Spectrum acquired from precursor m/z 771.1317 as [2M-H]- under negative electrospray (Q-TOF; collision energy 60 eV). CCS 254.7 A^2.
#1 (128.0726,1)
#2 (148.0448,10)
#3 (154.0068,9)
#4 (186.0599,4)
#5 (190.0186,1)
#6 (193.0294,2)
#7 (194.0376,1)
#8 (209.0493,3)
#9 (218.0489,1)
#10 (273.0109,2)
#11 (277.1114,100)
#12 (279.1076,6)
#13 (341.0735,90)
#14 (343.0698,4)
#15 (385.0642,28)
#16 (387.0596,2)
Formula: C16H19ClN2O5S
Smiles: O=C(O)C1CCCN(S(=O)(=O)C2CN(C(=O)c3cccc(Cl)c3)C2)C1
